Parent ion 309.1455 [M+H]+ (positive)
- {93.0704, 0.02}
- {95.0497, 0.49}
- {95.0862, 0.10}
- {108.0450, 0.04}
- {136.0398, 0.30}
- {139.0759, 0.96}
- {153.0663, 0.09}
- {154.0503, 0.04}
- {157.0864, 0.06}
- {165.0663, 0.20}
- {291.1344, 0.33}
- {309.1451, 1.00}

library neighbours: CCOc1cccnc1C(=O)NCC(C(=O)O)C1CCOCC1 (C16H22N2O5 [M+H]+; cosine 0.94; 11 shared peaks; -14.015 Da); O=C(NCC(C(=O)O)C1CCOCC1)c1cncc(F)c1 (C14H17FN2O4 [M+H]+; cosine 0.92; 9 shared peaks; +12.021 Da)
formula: C15H20N2O5
precursor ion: C15H21N2O5+
fragments: 291.1344 C15H19N2O4+; 139.0759 C8H11O2+; 95.0497 C6H7O+
groups: carboxylic acid, amide, methoxy, pyridine
smiles: COc1cccnc1C(=O)NCC(C(=O)O)C1CCOCC1
instrument: Bruker timsTOF Pro 2
collision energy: 20 eV
ccs: 171.1
